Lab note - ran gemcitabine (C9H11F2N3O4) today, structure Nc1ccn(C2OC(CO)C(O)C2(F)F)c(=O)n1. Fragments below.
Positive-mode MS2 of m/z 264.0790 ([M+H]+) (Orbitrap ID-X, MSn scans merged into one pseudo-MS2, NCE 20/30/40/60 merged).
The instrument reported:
112.0503 100
95.0239 40
52.0182 12
69.0446 11
67.0290 9
68.0130 7
264.0790 7
94.0399 6
